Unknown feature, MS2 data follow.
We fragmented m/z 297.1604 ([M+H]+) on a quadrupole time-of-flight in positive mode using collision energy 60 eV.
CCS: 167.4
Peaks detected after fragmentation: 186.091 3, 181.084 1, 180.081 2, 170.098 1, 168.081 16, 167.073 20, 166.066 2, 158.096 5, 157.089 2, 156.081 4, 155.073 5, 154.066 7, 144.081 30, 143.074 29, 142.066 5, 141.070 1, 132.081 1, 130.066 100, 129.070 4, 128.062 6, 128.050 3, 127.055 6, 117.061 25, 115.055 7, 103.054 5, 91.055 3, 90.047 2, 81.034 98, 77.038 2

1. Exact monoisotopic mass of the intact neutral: 296.1525
2. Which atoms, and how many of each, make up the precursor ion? C18H21N2O2+
3. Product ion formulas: 168.081 C12H10N+, 167.073 C12H9N+, 144.081 C10H10N+, 143.074 C10H9N+, 130.066 C9H8N+, 127.055 C10H7+, 115.055 C9H7+, 81.034 C5H5O+
4. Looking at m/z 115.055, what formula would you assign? C9H7+
5. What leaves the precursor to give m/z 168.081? C6H11NO2
6. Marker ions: 130.066 = indolylmethyl (quinolinium)
7. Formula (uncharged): C18H20N2O2
8. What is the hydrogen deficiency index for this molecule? 10
9. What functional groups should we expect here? amide; benzene ring; indole; furan
10. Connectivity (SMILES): CN(Cc1ccco1)C(=O)CCCc1c[nH]c2ccccc12
